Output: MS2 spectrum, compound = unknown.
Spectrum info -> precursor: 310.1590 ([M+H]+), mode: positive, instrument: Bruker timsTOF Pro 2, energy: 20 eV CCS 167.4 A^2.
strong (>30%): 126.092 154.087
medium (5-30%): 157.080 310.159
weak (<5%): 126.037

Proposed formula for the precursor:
C15H24N3O2S+
Fragment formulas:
157.080 C7H13N2S+; 154.087 C8H12NO2+; 126.092 C7H12NO+
What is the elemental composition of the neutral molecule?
C15H23N3O2S
What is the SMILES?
CCC(C(=O)N(C)CCc1ncc(C)s1)N1CCCC1=O
